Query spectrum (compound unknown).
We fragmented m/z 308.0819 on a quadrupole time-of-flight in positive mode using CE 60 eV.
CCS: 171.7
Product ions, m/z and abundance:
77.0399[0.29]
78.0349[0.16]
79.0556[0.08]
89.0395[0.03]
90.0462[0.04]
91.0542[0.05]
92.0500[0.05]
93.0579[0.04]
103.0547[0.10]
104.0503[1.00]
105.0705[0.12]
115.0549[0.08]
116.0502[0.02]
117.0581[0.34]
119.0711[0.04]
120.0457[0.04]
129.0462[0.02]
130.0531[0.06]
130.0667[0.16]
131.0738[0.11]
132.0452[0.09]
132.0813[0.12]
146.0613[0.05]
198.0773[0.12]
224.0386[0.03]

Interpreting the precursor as [M+H]+ gives M = 308.0819 - 1.0073, i.e. 307.0746 Da.
A 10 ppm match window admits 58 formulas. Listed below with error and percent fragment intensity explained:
C20H9N3O +0.2 ppm, 100%
C12H10F5N3O +0.7 ppm, 100%
C12H11ClFN7 -0.7 ppm, 100%
C12H13N5O3S +2.3 ppm, 100%
C17H10FN3O2 -3.5 ppm, 100%
Explained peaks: C12H13N5O3S ties C20H9N3O. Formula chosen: C12H13N5O3S (+2.3 ppm, RDBE 9).
Identify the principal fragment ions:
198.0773 C10H8N5+, loss of C2H6O3S
132.0813 C9H10N+, loss of C3H4N4O3S
132.0452 C8H6NO+, loss of C4H8N4O2S
131.0738 C9H9N+, loss of C3H5N4O3S
130.0667 C9H8N+, loss of C3H6N4O3S
117.0581 C8H7N+, loss of C4H7N4O3S
104.0503 C7H6N+, loss of C5H8N4O3S
103.0547 C8H7+, loss of C4H7N5O3S
77.0399 C6H5+, loss of C6H9N5O3S; phenyl
Putative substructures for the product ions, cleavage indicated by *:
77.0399 *c1cccc(*)c1
Conclusion: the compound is O=S1(=O)CCCN1c1cccc(C(=O)Nc2nnc[nH]2)c1, formula C12H13N5O3S.
